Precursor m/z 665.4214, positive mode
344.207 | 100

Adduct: [2M+Na]+
Formula: C16H27N5O2
Fragments: 344.207 C16H27N5NaO2+
Instrument: Bruker timsTOF Pro 2
Collision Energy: 20 eV
Ccs: 286.9
